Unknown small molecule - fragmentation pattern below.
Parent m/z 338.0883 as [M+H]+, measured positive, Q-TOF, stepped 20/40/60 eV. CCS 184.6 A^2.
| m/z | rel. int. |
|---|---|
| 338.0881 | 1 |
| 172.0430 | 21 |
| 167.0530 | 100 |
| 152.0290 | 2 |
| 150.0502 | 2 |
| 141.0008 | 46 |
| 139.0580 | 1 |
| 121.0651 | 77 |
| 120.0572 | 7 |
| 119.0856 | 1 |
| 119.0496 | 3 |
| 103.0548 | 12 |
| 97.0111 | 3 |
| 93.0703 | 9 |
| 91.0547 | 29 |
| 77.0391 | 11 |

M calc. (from [M+H]+): 338.0883 - 1.0073 = 337.0810 Da
80 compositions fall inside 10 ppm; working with C16H19NO3S2 (+1.2 ppm; RDBE 8).
Subformula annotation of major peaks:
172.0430 C7H10NO2S+, loss of C9H10OS
167.0530 C9H11OS+, loss of C7H9NO2S
141.0008 C6H5O2S+, loss of C10H15NOS
103.0548 C8H7+, loss of C8H13NO3S2
97.0111 C5H5S+, loss of C11H15NO3S
91.0547 C7H7+, loss of C9H13NO3S2; benzyl/tropylium
77.0391 C6H5+, loss of C10H15NO3S2; phenyl
So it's CC(c1ccc(S(C)=O)cc1)N(C)Cc1csc(C(=O)O)c1, which fits C16H19NO3S2.
